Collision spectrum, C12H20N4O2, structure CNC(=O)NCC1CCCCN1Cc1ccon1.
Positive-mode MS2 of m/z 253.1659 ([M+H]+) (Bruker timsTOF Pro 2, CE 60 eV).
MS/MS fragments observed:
strong (>30%): 77.0397 79.0552 81.0711 82.0298 82.0665 84.0822 110.0975 153.1035
